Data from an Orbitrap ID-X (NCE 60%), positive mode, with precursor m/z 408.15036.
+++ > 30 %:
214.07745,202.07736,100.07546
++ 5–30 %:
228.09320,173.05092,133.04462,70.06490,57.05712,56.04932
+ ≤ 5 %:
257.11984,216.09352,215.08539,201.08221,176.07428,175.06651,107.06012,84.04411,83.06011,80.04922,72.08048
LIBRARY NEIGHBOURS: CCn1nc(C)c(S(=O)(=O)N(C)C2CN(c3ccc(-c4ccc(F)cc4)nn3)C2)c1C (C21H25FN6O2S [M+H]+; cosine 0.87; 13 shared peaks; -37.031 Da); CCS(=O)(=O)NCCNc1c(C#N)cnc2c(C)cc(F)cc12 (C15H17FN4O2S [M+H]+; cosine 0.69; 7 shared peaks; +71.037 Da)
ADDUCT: [M+H]+
FORMULA: C18H22FN5O3S
PRECURSOR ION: C18H23FN5O3S+
SMILES: CN(C1CN(c2ccc(-c3ccc(F)cc3)nn2)C1)S(=O)(=O)N1CCOCC1
